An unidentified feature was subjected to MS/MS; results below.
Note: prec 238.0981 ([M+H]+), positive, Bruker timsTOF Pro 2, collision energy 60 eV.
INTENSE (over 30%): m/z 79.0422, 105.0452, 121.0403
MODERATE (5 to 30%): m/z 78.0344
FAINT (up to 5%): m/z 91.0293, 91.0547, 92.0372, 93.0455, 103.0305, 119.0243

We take [M+H]+, so the intact neutral weighs 238.0981 - 1.0073 = 237.0908 Da.
Taking C14H11N3O from the 11 candidates at 10 ppm (+2.6 ppm error, RDBE 11).
Given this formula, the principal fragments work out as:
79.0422 C5H5N+, loss of C9H7N2O
78.0344 C5H4N+, loss of C9H8N2O
Rough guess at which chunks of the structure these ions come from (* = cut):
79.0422 *c1ccncc1
78.0344 *c1ccncc1
All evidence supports C14H11N3O with the connectivity Cc1ccccc1-c1nc(-c2ccncc2)no1.
